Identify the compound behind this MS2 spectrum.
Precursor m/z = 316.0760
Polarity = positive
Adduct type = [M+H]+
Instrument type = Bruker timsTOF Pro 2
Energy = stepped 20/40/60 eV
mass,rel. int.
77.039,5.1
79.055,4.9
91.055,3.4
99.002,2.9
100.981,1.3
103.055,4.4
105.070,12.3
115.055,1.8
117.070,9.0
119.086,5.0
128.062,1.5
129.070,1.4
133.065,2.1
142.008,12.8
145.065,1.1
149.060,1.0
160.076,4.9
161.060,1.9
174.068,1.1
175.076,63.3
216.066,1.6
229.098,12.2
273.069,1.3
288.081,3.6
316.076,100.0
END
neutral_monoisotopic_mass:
315.0678
Report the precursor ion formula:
C15H14N3O3S+
What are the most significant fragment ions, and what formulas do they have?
175.076 C11H11O2+; 160.076 C10H10NO+; 142.008 C4H4N3OS+; 117.070 C9H9+; 77.039 C6H5+
Give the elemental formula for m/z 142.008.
C4H4N3OS+
Neutral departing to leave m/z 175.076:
C4H3N3OS
Peaks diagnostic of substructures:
77.039 = phenyl
Elemental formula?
C15H13N3O3S
RDBE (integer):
11
Functional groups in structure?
amide; benzene ring
What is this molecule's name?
5,7-dimethyl-N-(5-methyl-1,3,4-thiadiazol-2-yl)-4-oxo-4H-chromene-2-carboxamide
Candidate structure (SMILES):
N(C(=O)c1cc(=O)c2c(C)cc(C)cc2o1)c1nnc(C)s1
